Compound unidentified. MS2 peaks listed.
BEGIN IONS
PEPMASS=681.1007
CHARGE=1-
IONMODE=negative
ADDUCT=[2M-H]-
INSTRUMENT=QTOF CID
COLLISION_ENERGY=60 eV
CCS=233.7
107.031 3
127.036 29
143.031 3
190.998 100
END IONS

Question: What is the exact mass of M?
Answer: 341.0533
Question: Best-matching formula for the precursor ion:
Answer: C30H25F4N2O8S2-
Question: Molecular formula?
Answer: C15H13F2NO4S
Question: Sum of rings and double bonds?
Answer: 9
Question: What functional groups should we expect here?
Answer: carboxylic acid, sulfonamide, benzene ring
Question: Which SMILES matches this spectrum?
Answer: O=C(O)C(NS(=O)(=O)c1cccc(C(F)F)c1)c1ccccc1
Question: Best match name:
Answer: (2S)-2-[3-(difluoromethyl)benzenesulfonamido]-2-phenylacetic acid
